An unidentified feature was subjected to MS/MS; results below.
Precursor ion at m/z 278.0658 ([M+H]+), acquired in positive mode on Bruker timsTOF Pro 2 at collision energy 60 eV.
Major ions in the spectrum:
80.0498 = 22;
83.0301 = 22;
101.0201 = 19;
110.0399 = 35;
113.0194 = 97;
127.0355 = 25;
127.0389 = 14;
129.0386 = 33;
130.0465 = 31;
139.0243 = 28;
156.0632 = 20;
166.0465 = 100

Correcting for [M+H]+, the parent compound comes out at 278.0658 - 1.0073 = 277.0585 Da.
Of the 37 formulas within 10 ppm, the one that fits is C11H13F2NO3S (+0.4 ppm, RDBE 5).
Top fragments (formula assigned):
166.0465 C9H6F2N+, loss of C2H8O3S
156.0632 C8H8F2N+, loss of C3H6O3S
130.0465 C6H6F2N+, loss of C5H8O3S
113.0194 C6H3F2+, loss of C5H11NO3S
110.0399 C6H5FN+, loss of C5H9FO3S
Cleaved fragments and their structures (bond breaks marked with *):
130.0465 *Nc1ccc(F)c(F)c1
113.0194 *c1ccc(F)c(F)c1
The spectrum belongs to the C11H13F2NO3S compound CCS(=O)(=O)C(C)C(=O)Nc1ccc(F)c(F)c1.
Record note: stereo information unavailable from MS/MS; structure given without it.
